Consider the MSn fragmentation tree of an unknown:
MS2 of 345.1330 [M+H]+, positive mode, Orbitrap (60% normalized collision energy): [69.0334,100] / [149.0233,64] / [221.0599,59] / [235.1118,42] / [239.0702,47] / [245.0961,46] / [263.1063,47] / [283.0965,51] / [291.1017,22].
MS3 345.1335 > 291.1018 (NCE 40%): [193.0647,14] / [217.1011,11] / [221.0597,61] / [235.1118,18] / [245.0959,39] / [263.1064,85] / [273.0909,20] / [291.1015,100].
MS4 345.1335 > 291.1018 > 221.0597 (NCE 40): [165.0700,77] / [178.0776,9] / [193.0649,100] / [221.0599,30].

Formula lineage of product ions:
C19H21O6+ -(H6O3)-> C19H15O3+ -(C4H6O)-> C15H9O2+
1. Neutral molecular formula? C19H20O6
2. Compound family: Benzenoids > Tetralins
3. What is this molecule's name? Elmycin A
4. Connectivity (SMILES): CC1CC(=O)C2=C(C1)CC(O)C1(O)C2C(=O)c2cccc(O)c2C1O
